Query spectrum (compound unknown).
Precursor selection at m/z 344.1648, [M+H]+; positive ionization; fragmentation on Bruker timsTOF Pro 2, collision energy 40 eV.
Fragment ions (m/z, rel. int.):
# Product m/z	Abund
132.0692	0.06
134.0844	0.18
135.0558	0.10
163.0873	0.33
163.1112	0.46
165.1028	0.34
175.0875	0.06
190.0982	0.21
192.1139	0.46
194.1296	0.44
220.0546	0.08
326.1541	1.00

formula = C15H25N3O4S
name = 4-methyl-2-[1-(3-methylbutanesulfonyl)piperidin-3-yl]-1H-imidazole-5-carboxylic acid
smiles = Cc1nc(C2CCCN(S(=O)(=O)CCC(C)C)C2)[nH]c1C(=O)O
